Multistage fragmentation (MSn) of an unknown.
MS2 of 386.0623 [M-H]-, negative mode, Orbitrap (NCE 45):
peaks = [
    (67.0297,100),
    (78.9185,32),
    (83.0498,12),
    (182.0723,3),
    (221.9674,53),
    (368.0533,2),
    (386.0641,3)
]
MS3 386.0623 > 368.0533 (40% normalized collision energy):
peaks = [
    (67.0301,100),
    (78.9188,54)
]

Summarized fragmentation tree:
C17H17BrN5O- -(H2O)-> C17H15BrN5-
{"formula": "C17H18BrN5O", "smiles": "OC1CC(Cn2ccnc2)CC1Nc1nccc2c(Br)cncc12", "name": "rac-(1R,2R)-2-[(5-bromo-2,7-naphthyridin-1-yl)amino]-4-[(1H-imidazol-1-yl)methyl]cyclopentan-1-ol"}
